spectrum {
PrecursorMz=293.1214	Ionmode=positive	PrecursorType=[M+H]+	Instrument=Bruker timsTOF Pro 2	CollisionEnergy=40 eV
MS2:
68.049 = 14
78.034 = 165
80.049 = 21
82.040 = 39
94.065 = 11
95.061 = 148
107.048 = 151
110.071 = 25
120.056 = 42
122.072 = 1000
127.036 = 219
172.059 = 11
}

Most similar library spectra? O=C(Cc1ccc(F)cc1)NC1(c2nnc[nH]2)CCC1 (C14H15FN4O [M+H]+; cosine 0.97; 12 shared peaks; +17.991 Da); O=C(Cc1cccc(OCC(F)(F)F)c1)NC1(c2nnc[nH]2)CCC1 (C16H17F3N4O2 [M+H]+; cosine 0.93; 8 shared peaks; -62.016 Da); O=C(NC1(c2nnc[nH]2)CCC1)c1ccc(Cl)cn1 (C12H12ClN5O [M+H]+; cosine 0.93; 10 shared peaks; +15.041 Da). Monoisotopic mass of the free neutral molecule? 292.1136. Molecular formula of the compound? C14H14F2N4O. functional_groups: amide, benzene ring, aryl fluoride. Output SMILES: O=C(Cc1cccc(F)c1F)NC1(c2nnc[nH]2)CCC1.
